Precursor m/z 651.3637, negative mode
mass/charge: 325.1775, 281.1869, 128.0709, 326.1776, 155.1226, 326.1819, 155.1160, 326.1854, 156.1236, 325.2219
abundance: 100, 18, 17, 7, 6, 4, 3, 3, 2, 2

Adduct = [2M-H]-
Formula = C16H26N2O5
Fragments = 325.1775 C16H25N2O5-, 281.1869 C15H25N2O3-, 128.0709 C6H10NO2-
Rdbe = 5
Smiles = CC1CC(C(=O)N(C)CC(=O)N2CCCC(C(=O)O)C2)CCO1
Instrument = Bruker timsTOF Pro 2
Collision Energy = stepped 20/40/60 eV
Ccs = 253.1
